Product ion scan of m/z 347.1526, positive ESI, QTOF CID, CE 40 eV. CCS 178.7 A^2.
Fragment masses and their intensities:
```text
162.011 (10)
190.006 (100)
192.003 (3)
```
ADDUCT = [M+H]+
FORMULA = C19H23ClN2O2
FRAGMENTS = 190.006 C10H5ClNO+; 162.011 C9H5ClN+
RDBE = 9
SMILES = CCCOC1CCCN(C(=O)c2cc(Cl)cc3cccnc23)CC1
NAME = 6-chloro-8-(4-propoxyazepane-1-carbonyl)quinoline
